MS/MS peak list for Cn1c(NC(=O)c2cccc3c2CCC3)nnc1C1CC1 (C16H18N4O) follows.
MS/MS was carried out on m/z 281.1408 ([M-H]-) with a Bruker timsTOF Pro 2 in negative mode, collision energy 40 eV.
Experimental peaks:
strong (>30%): 185.072
medium (5-30%): 281.142 [C16H17N4O-] 263.129 [C16H15N4-] 137.082 [C6H9N4-] 122.059
weak (<5%): 234.102 185.024 170.062 163.060 149.048 [C6H5N4O-] 148.040 [C6H4N4O-] 135.032 [C5H3N4O-] 122.072 [C6H8N3-] 81.048
CCS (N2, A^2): 175.8
